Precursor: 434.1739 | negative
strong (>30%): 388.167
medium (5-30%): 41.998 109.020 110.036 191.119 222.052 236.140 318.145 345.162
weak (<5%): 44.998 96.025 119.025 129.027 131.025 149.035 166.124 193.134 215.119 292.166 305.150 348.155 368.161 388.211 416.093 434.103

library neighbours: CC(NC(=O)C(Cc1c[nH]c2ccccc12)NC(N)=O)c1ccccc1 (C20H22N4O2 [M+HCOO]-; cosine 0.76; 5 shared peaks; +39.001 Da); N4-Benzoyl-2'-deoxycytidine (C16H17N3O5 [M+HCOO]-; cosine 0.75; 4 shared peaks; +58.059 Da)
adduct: [M+HCOO]-
formula: C17H25F2N3O5
smiles: CCCC(CCC)C(=O)Nc1ccn(C2OC(CO)C(O)C2(F)F)c(=O)n1
instrument: Orbitrap ID-X
collision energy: merged NCE 15/20/60
